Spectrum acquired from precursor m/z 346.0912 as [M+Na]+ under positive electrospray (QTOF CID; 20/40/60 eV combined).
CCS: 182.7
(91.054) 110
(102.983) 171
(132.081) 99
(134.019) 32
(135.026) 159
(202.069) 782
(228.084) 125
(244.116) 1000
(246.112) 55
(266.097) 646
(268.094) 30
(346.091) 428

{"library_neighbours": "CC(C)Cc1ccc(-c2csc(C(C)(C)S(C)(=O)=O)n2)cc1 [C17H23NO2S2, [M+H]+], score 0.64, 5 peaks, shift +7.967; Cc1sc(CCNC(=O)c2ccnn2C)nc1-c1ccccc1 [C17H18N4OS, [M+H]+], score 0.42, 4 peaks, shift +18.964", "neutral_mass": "323.1014", "candidate_formulas": "C10H20F3NO5S (+1.7 ppm), C16H21NO2S2 (+1.9 ppm), C14H18N3O4P (-4.7 ppm), C9H18N5O6P (+7.8 ppm), C13H23Cl2N3S (+9.3 ppm); 53 CHNOPSFCl formulas within 10 ppm", "formula": "C16H21NO2S2", "fragments": "266.097 C15H17NNaS+, 244.116 C15H18NS+, 202.069 C12H12NS+", "groups": "sulfone, benzene ring, thiazole", "smiles": "c1cc(C(C)C)ccc1-c1csc(C(C)(C)S(C)(=O)=O)n1"}
